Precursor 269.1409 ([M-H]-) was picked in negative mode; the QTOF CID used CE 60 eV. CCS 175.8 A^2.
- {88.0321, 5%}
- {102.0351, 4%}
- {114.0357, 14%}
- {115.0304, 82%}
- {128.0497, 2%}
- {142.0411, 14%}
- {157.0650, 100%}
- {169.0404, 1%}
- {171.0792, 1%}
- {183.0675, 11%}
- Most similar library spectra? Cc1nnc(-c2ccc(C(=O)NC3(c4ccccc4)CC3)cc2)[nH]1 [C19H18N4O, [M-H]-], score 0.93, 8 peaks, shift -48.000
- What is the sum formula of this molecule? C15H18N4O
- Fragment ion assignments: 183.0675 C10H7N4-, 157.0650 C11H9O-, 142.0411 C8H4N3-, 114.0357 C8H4N-, 102.0351 C7H4N-, 88.0321 C7H4-
- What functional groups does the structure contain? amide; benzene ring
- Write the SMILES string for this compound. CC1(C)CC1NC(=O)c1ccc(-c2nnc(C)[nH]2)cc1
- Chemical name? N-[(1S)-2,2-dimethylcyclopropyl]-4-(5-methyl-4H-1,2,4-triazol-3-yl)benzamide
